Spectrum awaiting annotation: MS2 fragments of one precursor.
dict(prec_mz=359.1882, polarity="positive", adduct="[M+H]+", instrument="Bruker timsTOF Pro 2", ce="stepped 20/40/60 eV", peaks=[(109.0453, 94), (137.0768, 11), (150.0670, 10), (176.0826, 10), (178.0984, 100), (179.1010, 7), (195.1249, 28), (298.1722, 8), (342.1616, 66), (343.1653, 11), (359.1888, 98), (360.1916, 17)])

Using [M+H]+, the arithmetic 359.1882 - 1.0073 gives 358.1809 Da for M.
Accurate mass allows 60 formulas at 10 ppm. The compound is C19H23FN4O2 (+1.2 ppm, 10 rings plus double bonds).
Product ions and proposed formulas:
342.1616 C19H21FN3O2+, loss of ammonia (H3N)
298.1722 C18H21FN3+, loss of CH3NO2
137.0768 C9H10F+, loss of C10H14N4O2
109.0453 C7H6F+, loss of C12H18N4O2; fluorobenzyl
Structure: C1CC(c2nc(C(N)=O)c[nH]2)CCN1C(=O)C(C)Cc1ccccc1F (C19H23FN4O2).
